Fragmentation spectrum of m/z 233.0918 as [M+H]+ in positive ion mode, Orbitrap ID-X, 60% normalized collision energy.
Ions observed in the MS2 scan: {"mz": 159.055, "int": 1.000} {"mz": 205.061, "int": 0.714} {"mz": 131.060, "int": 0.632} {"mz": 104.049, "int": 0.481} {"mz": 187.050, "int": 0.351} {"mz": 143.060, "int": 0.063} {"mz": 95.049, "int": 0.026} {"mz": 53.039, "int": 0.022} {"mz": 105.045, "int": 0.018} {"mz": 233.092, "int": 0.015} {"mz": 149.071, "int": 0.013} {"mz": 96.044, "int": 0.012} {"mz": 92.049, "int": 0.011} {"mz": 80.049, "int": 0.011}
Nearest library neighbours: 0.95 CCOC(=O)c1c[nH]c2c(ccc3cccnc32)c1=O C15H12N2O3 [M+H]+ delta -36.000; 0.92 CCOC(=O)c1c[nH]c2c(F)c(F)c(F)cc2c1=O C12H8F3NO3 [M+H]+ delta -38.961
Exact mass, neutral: 232.0848
Formula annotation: C12H12N2O3
Which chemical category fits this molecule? Organoheterocyclic compounds > Diazanaphthalenes > Naphthyridines
Biosynthesis-based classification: Alkaloids; Nicotinic acid alkaloids
Structural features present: carboxylic acid, pyridine
Which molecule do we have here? nalidixic acid
Top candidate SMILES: c12ccc(C)nc1n(CC)cc(C(=O)O)c2=O
